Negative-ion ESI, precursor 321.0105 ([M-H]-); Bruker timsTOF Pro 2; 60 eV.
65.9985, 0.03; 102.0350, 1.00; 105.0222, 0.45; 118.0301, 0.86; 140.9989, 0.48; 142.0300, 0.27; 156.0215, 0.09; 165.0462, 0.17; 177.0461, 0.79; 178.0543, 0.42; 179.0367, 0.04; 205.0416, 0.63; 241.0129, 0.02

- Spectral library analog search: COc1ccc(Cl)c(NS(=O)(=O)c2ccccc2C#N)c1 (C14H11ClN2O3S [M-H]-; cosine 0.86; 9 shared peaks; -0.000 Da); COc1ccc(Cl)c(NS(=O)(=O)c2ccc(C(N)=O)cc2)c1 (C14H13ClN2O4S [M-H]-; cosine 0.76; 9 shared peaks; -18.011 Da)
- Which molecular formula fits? C14H11ClN2O3S
- Substructure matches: methoxy, aniline nitrogen, nitrile, sulfonamide, benzene ring, aryl chloride
- Molecular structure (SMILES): COc1ccc(Cl)c(NS(=O)(=O)c2ccc(C#N)cc2)c1
- Known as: N-(2-chloro-5-methoxyphenyl)-4-cyanobenzene-1-sulfonamide
